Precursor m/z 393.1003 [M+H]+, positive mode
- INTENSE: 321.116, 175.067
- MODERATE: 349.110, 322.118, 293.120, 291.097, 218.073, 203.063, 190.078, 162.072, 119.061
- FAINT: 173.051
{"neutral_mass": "392.0921", "candidate_formulas": "C10H19F6N2O5P (-1.4 ppm), C12H20N6O5S2 (-1.6 ppm), C20H13FN4O4 (+2.4 ppm), C18H15F3N4OS (+3.0 ppm), C11H23F2N4O3PS2 (+3.3 ppm); 192 CHNOPSFCl formulas within 10 ppm", "formula": "C20H13FN4O4", "neutral_losses": "CO2 (carbon dioxide) to 349.110", "smiles": "O=C1CCC2(C(=O)O)N1c1ccc(F)cc1-c1nc(=O)c(-c3ccccc3)nn12", "instrument": "Bruker timsTOF Pro 2", "collision_energy": "40 eV", "ccs": "187.2"}
